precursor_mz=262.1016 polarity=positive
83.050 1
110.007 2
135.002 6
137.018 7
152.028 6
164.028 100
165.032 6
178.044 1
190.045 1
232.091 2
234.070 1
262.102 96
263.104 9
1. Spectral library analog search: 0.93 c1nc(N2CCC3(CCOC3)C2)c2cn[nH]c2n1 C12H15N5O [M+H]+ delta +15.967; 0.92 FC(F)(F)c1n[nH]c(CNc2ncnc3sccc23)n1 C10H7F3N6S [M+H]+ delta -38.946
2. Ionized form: [M+H]+
3. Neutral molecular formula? C13H15N3OS
4. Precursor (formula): C13H16N3OS+
5. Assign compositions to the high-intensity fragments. 164.028 C7H6N3S+, 152.028 C6H6N3S+, 137.018 C6H5N2S+, 135.002 C6H3N2S+
6. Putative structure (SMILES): c1nc(N2CCC3(CCOC3)C2)c2ccsc2n1
7. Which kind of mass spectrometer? Bruker timsTOF Pro 2
8. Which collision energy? 40 eV
9. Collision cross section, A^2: 158.9
